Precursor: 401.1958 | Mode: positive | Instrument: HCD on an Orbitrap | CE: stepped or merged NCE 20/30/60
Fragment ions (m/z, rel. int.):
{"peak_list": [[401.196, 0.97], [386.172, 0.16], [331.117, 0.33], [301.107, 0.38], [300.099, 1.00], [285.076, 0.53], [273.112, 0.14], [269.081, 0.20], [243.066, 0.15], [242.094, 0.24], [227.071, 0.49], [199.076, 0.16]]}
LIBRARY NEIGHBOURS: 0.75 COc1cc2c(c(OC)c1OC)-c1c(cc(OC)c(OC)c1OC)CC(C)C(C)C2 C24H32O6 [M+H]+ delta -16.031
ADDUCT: [M+H]+
NEUTRAL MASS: 400.1886
FORMULA: C23H28O6
CLASS: Tannins / Hydrolyzable tannins
NP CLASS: Shikimates and Phenylpropanoids; Lignans; Dibenzocyclooctadienes lignans
GROUPS: methoxy; benzene ring
SMILES: COc1cc2c(c(OC)c1OC)-c1c(cc3c(c1OC)OCO3)CC(C)C(C)C2
MAIN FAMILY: Schisandraceae
